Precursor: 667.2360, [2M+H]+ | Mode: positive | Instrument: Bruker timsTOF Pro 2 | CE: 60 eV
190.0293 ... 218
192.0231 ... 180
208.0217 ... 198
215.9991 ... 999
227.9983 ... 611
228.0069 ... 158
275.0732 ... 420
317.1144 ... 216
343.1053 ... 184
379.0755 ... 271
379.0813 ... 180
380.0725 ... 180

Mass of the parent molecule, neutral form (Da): 333.1147
Q: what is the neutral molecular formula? C16H19N3O3S
List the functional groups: amide, sulfonamide, benzene ring
Annotation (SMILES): CCc1cccc2c1N(C(=O)c1cc(S(N)(=O)=O)cn1C)CC2
